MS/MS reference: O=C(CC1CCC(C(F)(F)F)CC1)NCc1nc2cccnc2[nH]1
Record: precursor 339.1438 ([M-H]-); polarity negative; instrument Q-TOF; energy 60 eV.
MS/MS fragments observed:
147.0674/91.7; 131.0488/69.1; 118.0412/100.0; 91.0305/4.8
CCS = 182.7
